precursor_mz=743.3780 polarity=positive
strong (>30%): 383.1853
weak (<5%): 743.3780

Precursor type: [2M+Na]+. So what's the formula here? C22H24N4O. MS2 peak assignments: 383.1853 C22H24N4NaO+. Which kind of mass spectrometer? Bruker timsTOF Pro 2. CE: 20 eV. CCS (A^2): 260.5.
